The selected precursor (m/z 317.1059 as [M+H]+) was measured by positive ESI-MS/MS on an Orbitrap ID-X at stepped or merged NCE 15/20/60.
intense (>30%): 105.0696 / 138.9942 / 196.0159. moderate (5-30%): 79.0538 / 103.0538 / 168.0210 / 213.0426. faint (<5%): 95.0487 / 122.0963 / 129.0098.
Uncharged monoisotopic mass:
316.0979
What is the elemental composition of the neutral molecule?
C17H17ClN2O2
Q: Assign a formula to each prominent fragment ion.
213.0426 C9H10ClN2O2+; 196.0159 C9H7ClNO2+; 168.0210 C8H7ClNO+; 138.9942 C7H4ClO+; 105.0696 C8H9+
Which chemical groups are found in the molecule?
amide; benzene ring; aryl chloride
What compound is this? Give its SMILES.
CC(NC(=O)CNC(=O)c1cccc(Cl)c1)c1ccccc1
